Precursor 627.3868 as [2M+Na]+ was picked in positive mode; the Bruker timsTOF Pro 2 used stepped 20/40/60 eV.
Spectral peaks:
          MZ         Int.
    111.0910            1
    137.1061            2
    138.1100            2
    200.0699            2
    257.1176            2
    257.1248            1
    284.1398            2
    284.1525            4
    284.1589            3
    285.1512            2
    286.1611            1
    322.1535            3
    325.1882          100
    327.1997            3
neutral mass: 302.1994
formula: C18H26N2O2
fragments: 325.1882 C18H26N2NaO2+
smiles: Cc1ccc(CNC(=O)CNC2CC2)c(OC2CCCC2)c1
